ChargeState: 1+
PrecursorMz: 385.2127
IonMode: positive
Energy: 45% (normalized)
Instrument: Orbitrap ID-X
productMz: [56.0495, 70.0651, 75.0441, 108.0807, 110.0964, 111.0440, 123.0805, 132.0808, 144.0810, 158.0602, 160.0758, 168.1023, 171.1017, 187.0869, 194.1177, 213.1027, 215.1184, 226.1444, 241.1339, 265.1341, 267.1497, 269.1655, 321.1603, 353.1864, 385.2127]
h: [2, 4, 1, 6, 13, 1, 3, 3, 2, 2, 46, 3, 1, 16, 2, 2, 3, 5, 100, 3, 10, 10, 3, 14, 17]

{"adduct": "[M+H]+", "formula": "C22H28N2O4", "smiles": "c1cccc2c1C1(CCN3CC(CC)C(C(=COC)C(=O)OC)CC31)C(=O)N2"}
